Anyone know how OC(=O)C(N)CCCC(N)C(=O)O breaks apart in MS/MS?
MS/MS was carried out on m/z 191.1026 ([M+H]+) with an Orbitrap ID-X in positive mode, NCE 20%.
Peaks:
30-100%: 128.0703 [C6H10NO2+]
5-30%: 82.0649 [C5H8N+], 173.0920 [C7H13N2O3+], 191.1025 [C7H15N2O4+]
0-5%: 84.0806 [C5H10N+], 174.0761 [C7H12NO4+]
